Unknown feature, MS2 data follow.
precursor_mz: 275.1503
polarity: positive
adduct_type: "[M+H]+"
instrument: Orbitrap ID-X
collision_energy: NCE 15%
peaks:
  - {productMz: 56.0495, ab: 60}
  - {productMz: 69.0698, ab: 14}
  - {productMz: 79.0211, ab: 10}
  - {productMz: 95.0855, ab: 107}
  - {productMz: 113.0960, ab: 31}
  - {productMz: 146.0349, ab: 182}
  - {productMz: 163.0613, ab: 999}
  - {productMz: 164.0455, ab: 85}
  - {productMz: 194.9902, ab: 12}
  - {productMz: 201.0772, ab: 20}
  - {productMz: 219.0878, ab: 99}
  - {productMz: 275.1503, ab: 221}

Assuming [M+H]+, what neutral mass results? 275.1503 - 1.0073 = 274.1430 Da.
Mass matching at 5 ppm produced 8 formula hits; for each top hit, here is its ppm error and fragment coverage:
C14H18N4O2 +0.2 ppm, 99%
C14H26OS2 +1.9 ppm, 79%
C9H19ClN8 +3.3 ppm, 97%
Tied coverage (C14H18N4O2 / C9H19ClN8). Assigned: C14H18N4O2 | +0.2 ppm | RDBE 8
Can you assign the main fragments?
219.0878 C10H11N4O2+, loss of C4H8
163.0613 C7H7N4O+, loss of C7H12O
146.0349 C7H4N3O+, loss of C7H15NO
95.0855 C7H11+, loss of C7H8N4O2
56.0495 C3H6N+, loss of C11H13N3O2
Q: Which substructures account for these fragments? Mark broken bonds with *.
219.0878 *OCCC(*)NC(=O)c1cnn2cccnc12
163.0613 *NC(=O)c1cnn2cccnc12
146.0349 *C(=O)c1cnn2cccnc12
Answer: C14H18N4O2, CC1(C)CC(NC(=O)c2cnn3cccnc23)CCO1
